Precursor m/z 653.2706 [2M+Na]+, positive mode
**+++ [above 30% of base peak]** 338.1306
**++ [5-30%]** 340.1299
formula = C17H21N3OS
fragments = 338.1306 C17H21N3NaOS+
instrument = Bruker timsTOF Pro 2
collision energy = stepped 20/40/60 eV
ccs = 251.2
